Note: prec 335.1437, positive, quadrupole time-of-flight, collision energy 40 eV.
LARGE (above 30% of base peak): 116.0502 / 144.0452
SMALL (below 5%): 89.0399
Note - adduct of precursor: [M+H]+. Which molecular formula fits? C17H22N2O3S. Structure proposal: CN(C(=O)c1cccc2cc[nH]c12)C1CCCCC1S(C)(=O)=O. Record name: N-(2-methanesulfonylcyclohexyl)-N-methyl-1H-indole-7-carboxamide.
